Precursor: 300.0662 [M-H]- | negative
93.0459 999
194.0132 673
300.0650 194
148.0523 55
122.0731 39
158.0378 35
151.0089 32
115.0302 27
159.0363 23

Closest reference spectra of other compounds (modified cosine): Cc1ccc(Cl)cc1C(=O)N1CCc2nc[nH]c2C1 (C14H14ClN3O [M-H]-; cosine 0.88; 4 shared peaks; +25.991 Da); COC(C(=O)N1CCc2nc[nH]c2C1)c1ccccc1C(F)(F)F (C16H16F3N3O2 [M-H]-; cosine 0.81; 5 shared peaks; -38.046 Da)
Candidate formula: C14H12ClN5O
Identify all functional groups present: amide, pyridine, imidazole, pyrazole, aryl chloride
Structure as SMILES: n1cc(C(=O)N2CCc3nc[nH]c3C2)c2c(Cl)cccn12
Instrument: Bruker timsTOF Pro 2
CE: 20/40/60 eV combined
CCS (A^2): 170.3
